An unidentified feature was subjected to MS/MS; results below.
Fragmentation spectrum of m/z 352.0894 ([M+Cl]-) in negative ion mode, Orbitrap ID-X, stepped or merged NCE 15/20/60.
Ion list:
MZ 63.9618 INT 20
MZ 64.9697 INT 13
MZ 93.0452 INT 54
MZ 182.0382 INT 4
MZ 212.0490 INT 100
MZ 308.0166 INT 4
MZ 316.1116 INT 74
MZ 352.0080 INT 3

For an [M+Cl]- ion, the uncharged species has mass 352.0894 - 34.9694 = 317.1200 Da.
5 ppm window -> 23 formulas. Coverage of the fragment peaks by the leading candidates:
C10H18F3N3O5 +0.5 ppm, 66%
C16H19N3O2S +0.6 ppm, 98%
C13H20FN3O3S -3.0 ppm, 71%
C11H20ClN7S +3.3 ppm, 87%
C13H17F2N3O4 +4.1 ppm, 87%
A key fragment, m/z 63.9618, matches O2S- derived from C16H19N3O2S and has no counterpart in C11H20ClN7S.
Most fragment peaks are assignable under C16H19N3O2S, so it is kept (+0.6 ppm, RDBE 9).
Major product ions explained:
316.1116 C16H18N3O2S-, loss of hydrogen chloride (ClH)
93.0452 C5H5N2-, loss of C11H14ClNO2S
64.9697 HO2S-, loss of C16H18ClN3
63.9618 O2S-, loss of C16H19ClN3
Cleavage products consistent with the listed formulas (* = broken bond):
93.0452 *N(*)c1ccccn1
Structure: O=S(=O)(CCc1ccccc1)NC1CN(c2ccccn2)C1 (C16H19N3O2S).
